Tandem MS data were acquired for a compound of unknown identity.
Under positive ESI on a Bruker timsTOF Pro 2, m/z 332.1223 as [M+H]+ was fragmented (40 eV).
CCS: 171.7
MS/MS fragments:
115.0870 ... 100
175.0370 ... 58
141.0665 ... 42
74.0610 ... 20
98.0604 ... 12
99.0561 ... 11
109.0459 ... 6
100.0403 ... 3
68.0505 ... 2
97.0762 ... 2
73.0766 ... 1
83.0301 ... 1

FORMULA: C14H16F3N3O3
SMILES: c1cc(CNC(=O)N2CC(NC(C)=O)C2)cc(OC(F)(F)F)c1
